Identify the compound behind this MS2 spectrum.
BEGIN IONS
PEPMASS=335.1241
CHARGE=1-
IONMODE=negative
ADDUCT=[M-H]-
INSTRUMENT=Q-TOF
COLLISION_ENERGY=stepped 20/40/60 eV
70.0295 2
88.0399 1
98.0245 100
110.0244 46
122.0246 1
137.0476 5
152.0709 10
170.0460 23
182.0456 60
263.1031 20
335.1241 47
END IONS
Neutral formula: C16H20N2O6. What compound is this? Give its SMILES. COc1cc(OC)cc(N2CC(C(=O)NCCC(=O)O)CC2=O)c1.
